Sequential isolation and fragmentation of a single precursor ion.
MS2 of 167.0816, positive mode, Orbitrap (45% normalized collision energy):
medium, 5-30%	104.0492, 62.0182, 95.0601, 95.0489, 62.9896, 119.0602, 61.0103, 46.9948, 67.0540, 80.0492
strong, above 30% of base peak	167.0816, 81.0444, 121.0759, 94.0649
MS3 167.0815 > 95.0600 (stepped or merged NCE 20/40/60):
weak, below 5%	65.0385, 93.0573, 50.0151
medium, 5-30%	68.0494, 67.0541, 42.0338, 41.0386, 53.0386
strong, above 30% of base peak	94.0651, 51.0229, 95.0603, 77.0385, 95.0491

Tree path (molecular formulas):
C8H11N2O2+ -(C3H4O2)-> C5H7N2+
{"adduct": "[M+H]+", "formula": "C8H10N2O2", "smiles": "n1cc2n(c1)CCC(C(=O)O)C2"}
